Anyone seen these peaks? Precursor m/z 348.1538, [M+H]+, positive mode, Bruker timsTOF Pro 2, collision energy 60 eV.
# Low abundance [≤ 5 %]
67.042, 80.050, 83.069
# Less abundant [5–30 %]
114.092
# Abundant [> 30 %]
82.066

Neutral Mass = 347.1457
Formula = C15H20F3N3O3
Fragments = 114.092 C6H12NO+; 82.066 C5H8N+
Groups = amide, methoxy, tertiary amine, pyridine, pyrrolidine, trifluoromethyl
Smiles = COC1CC(C(=O)NCCOc2ncccc2C(F)(F)F)N(C)C1
